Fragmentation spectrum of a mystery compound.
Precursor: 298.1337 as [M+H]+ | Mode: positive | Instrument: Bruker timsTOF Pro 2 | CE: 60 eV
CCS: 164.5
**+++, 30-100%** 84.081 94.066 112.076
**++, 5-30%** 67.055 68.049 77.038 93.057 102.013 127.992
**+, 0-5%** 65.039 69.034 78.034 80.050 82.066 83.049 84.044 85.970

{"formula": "C12H19N5O2S", "smiles": "CC(C)NC(=O)N1CCC(C(=O)Nc2nncs2)CC1", "name": "N1-(propan-2-yl)-N4-(1,3,4-thiadiazol-2-yl)piperidine-1,4-dicarboxamide"}
